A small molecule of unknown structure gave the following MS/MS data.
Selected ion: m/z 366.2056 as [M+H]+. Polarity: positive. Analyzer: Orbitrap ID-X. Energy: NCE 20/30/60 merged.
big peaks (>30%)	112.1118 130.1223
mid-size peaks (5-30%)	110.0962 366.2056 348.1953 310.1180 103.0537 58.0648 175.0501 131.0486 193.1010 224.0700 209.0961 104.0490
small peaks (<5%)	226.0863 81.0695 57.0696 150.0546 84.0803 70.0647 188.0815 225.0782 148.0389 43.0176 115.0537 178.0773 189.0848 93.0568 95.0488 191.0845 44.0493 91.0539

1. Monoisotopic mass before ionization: 365.1991
2. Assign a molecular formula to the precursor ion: C23H28NO3+
3. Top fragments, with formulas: 130.1223 C7H16NO+, 112.1118 C7H14N+, 110.0962 C7H12N+
4. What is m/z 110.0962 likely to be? C7H12N+
5. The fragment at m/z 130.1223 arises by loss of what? C16H12O2
6. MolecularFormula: C23H27NO3
7. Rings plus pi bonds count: 11
8. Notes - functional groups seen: ester, alcohol, tertiary amine, benzene ring, piperidine
9. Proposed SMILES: CN1CCCCC1COC(=O)C1(O)c2ccccc2CCc2ccccc21
10. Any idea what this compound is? (1-methyl-2-piperidinyl)methyl 5-hydroxy-10,11-dihydro-5H-dibenzo[a,d]cycloheptene-5-carboxylate
